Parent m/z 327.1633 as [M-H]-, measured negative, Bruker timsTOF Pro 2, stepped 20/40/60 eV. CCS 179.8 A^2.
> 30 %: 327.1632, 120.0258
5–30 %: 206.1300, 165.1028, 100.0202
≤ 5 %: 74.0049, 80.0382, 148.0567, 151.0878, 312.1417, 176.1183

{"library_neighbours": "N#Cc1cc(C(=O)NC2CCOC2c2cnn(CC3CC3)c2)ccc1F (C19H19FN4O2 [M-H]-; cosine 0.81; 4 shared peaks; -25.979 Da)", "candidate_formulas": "C18H21FN4O (+1.9 ppm), C8H22F2N10S (-3.6 ppm), C18H24N4S (-4.8 ppm), C21H20N4 (+5.4 ppm); 39 CHNOPSFCl formulas within 10 ppm", "formula": "C18H21FN4O", "fragments": "206.1300 C11H16N3O-; 165.1028 C9H13N2O-; 120.0258 C7H3FN-", "groups": "secondary amine, nitrile, benzene ring, pyrazole, aryl fluoride", "smiles": "CC(NCC1CCCOC1c1ccn[nH]1)c1ccc(C#N)c(F)c1", "name": "2-fluoro-4-[1-({[(2R,3S)-2-(1H-pyrazol-5-yl)oxan-3-yl]methyl}amino)ethyl]benzonitrile"}
